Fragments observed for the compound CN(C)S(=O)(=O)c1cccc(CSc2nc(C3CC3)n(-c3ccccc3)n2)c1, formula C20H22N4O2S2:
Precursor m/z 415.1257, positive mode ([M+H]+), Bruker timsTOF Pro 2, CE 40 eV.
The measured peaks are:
over 30%: 91.054,155.017,216.060,217.067
5 to 30%: 306.107,198.059,150.092,415.125
up to 5%: 157.013,127.022,352.059,274.134,219.064,166.078,308.106,149.084,273.125,107.049
Ion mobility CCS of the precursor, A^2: 190.3
